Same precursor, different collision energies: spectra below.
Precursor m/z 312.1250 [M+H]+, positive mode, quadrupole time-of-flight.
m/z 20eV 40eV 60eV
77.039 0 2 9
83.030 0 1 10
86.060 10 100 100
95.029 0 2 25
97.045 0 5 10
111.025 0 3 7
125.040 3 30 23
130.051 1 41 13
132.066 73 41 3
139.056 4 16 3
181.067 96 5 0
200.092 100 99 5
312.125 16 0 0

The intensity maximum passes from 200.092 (C9H14NO4+) at low energy to 86.060 (C4H8NO+) at high energy.
Neutral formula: C15H18FNO5. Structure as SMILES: O=C(O)C1COCCN1C(=O)CCCOc1ccccc1F. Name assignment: 4-[4-(2-fluorophenoxy)butanoyl]morpholine-3-carboxylic acid.
